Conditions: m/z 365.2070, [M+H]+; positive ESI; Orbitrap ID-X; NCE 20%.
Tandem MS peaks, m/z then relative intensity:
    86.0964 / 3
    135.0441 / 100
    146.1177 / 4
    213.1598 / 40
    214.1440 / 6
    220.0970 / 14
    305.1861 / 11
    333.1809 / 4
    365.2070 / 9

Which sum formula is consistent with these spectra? C19H28N2O5. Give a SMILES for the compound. COC(=O)C(CC(C)C)NC(=O)CCCNC(=O)c1ccc(OC)cc1.
